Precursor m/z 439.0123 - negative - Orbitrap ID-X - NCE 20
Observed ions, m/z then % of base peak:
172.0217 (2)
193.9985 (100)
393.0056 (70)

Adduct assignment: [M+HCOO]-
State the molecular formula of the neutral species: C15H8ClF5N2O3
Q: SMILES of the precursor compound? FC(F)(F)c1cc(NC(=O)Nc2ccc3c(c2)OC(F)(F)O3)ccc1Cl
